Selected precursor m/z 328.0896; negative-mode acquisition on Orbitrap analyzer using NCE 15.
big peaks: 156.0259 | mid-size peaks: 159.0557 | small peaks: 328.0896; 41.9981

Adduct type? [M-H]-. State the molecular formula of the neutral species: C17H13F2N3O2. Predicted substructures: amide; benzene ring; aryl fluoride. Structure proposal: O=C(NCCc1nnc(-c2ccccc2)o1)c1ccc(F)c(F)c1.
